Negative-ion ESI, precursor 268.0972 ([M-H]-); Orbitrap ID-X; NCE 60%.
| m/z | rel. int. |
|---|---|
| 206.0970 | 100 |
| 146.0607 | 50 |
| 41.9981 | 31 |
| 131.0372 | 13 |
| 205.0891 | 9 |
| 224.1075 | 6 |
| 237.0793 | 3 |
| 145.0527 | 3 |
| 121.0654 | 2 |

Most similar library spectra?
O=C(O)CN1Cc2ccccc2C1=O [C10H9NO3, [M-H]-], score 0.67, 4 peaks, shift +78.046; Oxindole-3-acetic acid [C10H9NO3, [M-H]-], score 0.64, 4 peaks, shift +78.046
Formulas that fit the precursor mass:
C8H19N3O5S (-0.2 ppm), C11H15F4NO2 (+2.2 ppm), C16H15NO3 (-2.7 ppm), C7H17FN5O3P (-3.1 ppm); 11 CHNOPSFCl formulas within 5 ppm
What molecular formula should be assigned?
C16H15NO3
What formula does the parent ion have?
C16H14NO3-
Compound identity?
Ftaxilide
Enter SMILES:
Cc1cccc(C)c1NC(=O)c1ccccc1C(=O)O
